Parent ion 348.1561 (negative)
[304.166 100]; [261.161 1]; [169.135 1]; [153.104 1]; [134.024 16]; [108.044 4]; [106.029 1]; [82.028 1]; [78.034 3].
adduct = [M-H]-
formula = C17H23N3O5
name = 2-[3-(2,2-dimethyl-3-oxo-4-propylpiperazine-1-carbonyl)-2-oxo-1,2-dihydropyridin-1-yl]acetic acid
smiles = C(=O)(O)Cn1cccc(C(=O)N2CCN(CCC)C(=O)C2(C)C)c1=O
instrument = Bruker timsTOF Pro 2
collision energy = stepped 20/40/60 eV
ccs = 204.7
